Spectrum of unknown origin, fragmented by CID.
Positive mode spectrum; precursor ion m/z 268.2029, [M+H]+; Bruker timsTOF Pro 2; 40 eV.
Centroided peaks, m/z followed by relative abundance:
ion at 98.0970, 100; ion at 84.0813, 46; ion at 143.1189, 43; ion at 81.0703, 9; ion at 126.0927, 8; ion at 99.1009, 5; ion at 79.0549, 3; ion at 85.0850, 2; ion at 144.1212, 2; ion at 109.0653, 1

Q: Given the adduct [M+H]+, what is the neutral mass? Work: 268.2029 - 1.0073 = 267.1956 Da.
10 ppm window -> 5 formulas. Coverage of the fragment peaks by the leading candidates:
C11H26FN3O3 -0.7 ppm, 1%
C7H25N9S +1.0 ppm, 67%
C14H25N3O2 +3.5 ppm, 96%
C7H22FN9O +9.3 ppm, 88%
The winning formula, C14H25N3O2, shows a +3.5 ppm deviation and RDBE 4.
Main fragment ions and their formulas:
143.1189 C7H15N2O+, loss of C7H11NO
126.0927 C7H12NO+, loss of C7H14N2O
98.0970 C6H12N+, loss of C8H14N2O2
84.0813 C5H10N+, loss of C9H16N2O2; tetrahydropyridinium (piperidine type)
81.0703 C6H9+, loss of C8H17N3O2
Likely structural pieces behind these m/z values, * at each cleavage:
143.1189 *N1CCCC(NC(C)=O)C1
126.0927 *C(=O)C1(N)CCCCC1
98.0970 *C1(N)CCCCC1
84.0813 *C1CCCN(*)C1
Formula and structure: C14H25N3O2; CC(=O)NC1CCCN(C(=O)C2(N)CCCCC2)C1
